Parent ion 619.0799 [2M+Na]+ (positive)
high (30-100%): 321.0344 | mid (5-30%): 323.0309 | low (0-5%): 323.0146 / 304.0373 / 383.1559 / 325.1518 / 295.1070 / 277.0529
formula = C12H14N2O3S2
instrument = Bruker timsTOF Pro 2
collision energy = 60 eV
ccs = 239.6
